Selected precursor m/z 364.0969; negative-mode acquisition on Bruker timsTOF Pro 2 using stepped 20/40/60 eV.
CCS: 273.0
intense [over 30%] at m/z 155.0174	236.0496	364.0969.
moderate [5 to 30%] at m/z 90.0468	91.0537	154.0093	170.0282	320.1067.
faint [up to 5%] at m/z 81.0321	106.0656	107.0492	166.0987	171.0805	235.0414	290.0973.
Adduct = [M-H]-
Neutral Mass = 365.1045
Candidate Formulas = C16H19N3O5S (-1.0 ppm), C13H21Cl2N5O3 (+5.6 ppm), C21H16FNO4 (-5.9 ppm); 109 CHNOPSFCl formulas within 10 ppm
Formula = C16H19N3O5S
Fragments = 236.0496 C10H10N3O2S-, 170.0282 C7H8NO2S-, 155.0174 C7H7O2S-
Smiles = Cc1cc(S(=O)(=O)Nc2ccn(C3CCOCC3)n2)ccc1C(=O)O
Name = 2-methyl-4-{[1-(oxan-4-yl)-1H-pyrazol-3-yl]sulfamoyl}benzoic acid
